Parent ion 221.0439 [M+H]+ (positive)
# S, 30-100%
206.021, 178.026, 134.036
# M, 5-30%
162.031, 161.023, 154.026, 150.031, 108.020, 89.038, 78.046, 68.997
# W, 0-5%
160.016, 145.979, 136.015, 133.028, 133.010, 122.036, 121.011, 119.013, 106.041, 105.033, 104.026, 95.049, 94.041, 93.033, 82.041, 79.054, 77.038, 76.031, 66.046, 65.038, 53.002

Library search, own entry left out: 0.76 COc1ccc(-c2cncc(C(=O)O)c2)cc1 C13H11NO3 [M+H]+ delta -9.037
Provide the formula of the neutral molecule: C11H8O5
Loss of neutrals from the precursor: CH3 (a methyl radical) to 206.021
Can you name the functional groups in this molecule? carboxylic acid; methoxy; benzene ring
What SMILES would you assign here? COc1cccc2oc(C(=O)O)cc(=O)c12
What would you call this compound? 5-METHOXY-4-OXO-4H-CHROMENE-2-CARBOXYLIC ACID
Which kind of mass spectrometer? Orbitrap ID-X
Collision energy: NCE 60
